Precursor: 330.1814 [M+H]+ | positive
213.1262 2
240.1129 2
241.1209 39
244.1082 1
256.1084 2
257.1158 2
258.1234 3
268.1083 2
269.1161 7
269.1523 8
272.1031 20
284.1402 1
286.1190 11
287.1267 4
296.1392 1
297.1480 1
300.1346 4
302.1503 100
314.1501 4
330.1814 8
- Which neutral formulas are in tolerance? C18H23N3O3 (+0.6 ppm), C12H29Cl2N5O (-2.4 ppm), C10H27N5O5S (+2.5 ppm), C15H24FN3O4 (-2.9 ppm); 17 CHNOPSFCl formulas within 5 ppm
- Neutral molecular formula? C18H23N3O3
- Formula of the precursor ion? C18H24N3O3+
- Fragment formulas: 314.1501 C17H20N3O3+; 302.1503 C16H20N3O3+; 300.1346 C16H18N3O3+; 287.1267 C15H17N3O3+; 286.1190 C15H16N3O3+; 272.1031 C14H14N3O3+
- Molecular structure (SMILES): COc1cc(Nc2cc(C3CCC3)nc(C)n2)cc(OC)c1OC
- Instrument: Orbitrap ID-X
- CE: 45% (normalized)
